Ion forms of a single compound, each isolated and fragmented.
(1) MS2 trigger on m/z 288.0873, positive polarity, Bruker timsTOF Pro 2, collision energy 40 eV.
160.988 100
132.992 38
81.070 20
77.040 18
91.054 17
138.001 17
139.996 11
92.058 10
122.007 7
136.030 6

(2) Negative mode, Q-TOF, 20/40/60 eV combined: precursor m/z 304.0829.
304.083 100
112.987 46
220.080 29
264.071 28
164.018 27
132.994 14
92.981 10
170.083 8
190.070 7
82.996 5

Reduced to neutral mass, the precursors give 305.0906 from 288.0873 as [M+H-H2O]+, 305.0902 from 304.0829 as [M-H]-.
1. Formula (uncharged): C13H17F2NO3S
2. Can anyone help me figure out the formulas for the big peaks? from the [M-H]- precursor, 264.071 C13H14NO3S-, 220.080 C12H14NOS-, 170.083 C8H12NO3-, 112.987 C5H2FS-, 92.981 C5HS-
3. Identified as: 2-(difluoromethyl)-N-[2-(4-hydroxyoxan-4-yl)ethyl]thiophene-3-carboxamide
4. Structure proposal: O=C(NCCC1(O)CCOCC1)c1ccsc1C(F)F
